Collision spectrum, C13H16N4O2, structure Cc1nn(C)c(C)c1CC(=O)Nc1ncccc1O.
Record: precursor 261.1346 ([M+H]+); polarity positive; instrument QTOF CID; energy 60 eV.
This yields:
123.092:100[C7H11N2+] 111.055:36[C5H7N2O+] 94.029:26[C5H4NO+] 82.065:20 93.045:17[C5H5N2+] 108.068:12[C6H8N2+] 80.050:7[C5H6N+] 94.065:6[C6H8N+] 96.081:5 66.034:5[C4H4N+] 151.087:5[C8H11N2O+] 106.065:4[C7H8N+] 67.042:4[C4H5N+] 107.060:3[C6H7N2+] 77.039:3 79.054:2
CCS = 160.3
